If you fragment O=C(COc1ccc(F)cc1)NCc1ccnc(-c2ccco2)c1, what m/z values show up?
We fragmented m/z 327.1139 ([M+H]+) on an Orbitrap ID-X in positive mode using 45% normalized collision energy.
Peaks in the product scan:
159.0677 | 44
173.0709 | 100
186.0549 | 43
216.0893 | 6
327.1139 | 5
